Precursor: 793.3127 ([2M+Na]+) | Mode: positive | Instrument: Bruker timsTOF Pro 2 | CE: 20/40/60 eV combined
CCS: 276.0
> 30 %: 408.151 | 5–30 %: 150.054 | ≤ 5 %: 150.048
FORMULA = C18H22F3N3O3
FRAGMENTS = 150.054 C8H8NO2+
GROUPS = carboxylic acid, amide, tertiary amine, aniline nitrogen, benzene ring, piperazine, pyrrolidine
SMILES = O=C(O)C1CCCN1CC(=O)N1CCN(c2cccc(C(F)(F)F)c2)CC1
